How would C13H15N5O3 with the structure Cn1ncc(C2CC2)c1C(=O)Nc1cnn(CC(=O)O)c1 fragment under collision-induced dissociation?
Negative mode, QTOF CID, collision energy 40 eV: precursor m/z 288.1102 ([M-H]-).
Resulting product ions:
- 67.031, 6.1 [C3H3N2-]
- 94.067, 100.0
- 108.019, 5.3 [C4H2N3O-]
- 122.038, 4.7 [C5H4N3O-]
- 217.112, 5.0
Ion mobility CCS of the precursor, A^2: 176.5
